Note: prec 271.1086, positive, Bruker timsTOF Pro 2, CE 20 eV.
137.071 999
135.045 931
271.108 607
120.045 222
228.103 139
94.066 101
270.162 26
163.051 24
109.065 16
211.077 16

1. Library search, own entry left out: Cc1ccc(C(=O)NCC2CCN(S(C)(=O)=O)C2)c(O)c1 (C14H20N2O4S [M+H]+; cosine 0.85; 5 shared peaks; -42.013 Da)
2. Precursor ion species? [M+H]+
3. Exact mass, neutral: 270.1004
4. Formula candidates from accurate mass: C10H17F3N2OS (-0.2 ppm), C15H14N2O3 (+3.3 ppm), C10H20FO5P (-7.1 ppm), C10H23ClN2S2 (+8.2 ppm); 28 CHNOPSFCl formulas within 10 ppm
5. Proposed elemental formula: C15H14N2O3
6. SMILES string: Cc1ccc(O)c(C(=O)Nc2ccc(C(N)=O)cc2)c1
